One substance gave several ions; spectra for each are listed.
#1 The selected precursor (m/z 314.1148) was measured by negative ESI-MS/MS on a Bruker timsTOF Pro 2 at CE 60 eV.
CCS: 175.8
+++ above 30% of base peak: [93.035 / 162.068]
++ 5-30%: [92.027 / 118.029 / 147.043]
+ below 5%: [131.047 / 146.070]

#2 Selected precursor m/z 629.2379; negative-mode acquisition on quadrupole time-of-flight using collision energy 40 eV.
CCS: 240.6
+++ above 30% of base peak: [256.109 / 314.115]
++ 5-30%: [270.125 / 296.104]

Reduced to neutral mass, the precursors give 315.1221 from 314.1148 as [M-H]-, 315.1226 from 629.2379 as [2M-H]-.
Best-fit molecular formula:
C16H17N3O4
Assigned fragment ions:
from the [M-H]- precursor, 162.068 C8H8N3O-; 147.043 C9H7O2-; 118.029 C7H4NO-; 93.035 C6H5O-; 92.027 C4H2N3-
Compound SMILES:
c1(NC(=O)c2cccc(OCC(=O)O)c2)[nH]nc(C2CC2)c1C
